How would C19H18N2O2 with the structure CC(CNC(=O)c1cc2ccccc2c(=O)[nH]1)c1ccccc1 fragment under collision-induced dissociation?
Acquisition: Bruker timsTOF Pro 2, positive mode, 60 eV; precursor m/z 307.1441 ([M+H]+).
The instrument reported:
tall, > 30 %: 89.0391, 144.0453, 91.0548. medium, 5–30 %: 117.0343.
CCS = 173.1
